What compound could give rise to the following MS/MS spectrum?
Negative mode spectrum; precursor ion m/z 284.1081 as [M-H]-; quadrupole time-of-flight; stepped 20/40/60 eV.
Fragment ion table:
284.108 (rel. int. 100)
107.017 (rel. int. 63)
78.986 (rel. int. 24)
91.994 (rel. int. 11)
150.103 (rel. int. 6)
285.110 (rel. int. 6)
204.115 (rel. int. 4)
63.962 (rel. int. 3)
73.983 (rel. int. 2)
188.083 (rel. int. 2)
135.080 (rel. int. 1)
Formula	C12H19N3O3S
Smiles	CC(C(=O)Nc1cnc(C(C)(C)C)nc1)S(C)(=O)=O
